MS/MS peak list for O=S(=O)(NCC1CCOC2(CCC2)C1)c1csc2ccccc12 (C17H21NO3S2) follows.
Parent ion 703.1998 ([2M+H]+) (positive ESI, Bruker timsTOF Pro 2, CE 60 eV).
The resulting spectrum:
ProductMz	Int. %	label
196.973	100.0	C8H5O2S2+
93.070	26.2	C7H9+
155.131	15.8	C9H17NO+
95.087	14.6	C7H11+
121.102	13.1	C9H13+
133.011	9.4	C8H5S+
79.055	9.4	C6H7+
140.107	8.8	C8H14NO+
